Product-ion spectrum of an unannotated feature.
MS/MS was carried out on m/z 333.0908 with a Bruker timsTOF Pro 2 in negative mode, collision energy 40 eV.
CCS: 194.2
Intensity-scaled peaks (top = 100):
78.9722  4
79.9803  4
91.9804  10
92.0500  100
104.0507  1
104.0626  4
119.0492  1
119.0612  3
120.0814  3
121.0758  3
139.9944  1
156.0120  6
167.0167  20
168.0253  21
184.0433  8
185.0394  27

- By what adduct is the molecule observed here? [M-H]-
- Computed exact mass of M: 334.0987
- Formula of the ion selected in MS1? C16H17N2O4S-
- Fragment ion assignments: 184.0433 C8H10NO2S-; 168.0253 C8H8O2S-; 167.0167 C8H7O2S-; 92.0500 C6H6N-; 91.9804 CH2NO2S-
- Propose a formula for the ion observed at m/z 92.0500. C6H6N-
- Anyone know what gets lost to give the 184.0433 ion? C8H7NO2
- Best-fit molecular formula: C16H18N2O4S
- Unsaturation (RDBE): 9
- Present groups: carboxylic acid, sulfonamide, benzene ring, pyridine
- Identify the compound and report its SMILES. CCc1ccc(S(=O)(=O)NCCc2ccccn2)cc1C(=O)O
